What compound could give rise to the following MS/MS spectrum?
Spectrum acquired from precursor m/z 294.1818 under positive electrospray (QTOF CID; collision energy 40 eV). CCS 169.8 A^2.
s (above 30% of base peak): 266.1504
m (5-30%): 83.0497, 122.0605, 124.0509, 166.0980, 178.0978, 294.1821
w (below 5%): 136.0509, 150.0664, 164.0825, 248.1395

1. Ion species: [M+H]+
2. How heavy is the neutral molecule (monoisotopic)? 293.1739
3. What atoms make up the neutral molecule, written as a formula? C15H23N3O3
4. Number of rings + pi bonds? 6
5. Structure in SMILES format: CCOc1cc(N2CC(C)(C)OC3(CCOC3)C2)ncn1
6. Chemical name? 9-(6-ethoxypyrimidin-4-yl)-7,7-dimethyl-2,6-dioxa-9-azaspiro[4.5]decane
